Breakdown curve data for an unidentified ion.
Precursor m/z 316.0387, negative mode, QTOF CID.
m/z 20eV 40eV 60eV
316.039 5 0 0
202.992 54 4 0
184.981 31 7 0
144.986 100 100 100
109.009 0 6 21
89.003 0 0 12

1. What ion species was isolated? [M-H]-
2. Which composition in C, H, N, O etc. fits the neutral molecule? C13H13ClFNO5
3. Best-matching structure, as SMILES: O=C(O)C1COCCN1C(=O)COc1ccc(F)c(Cl)c1
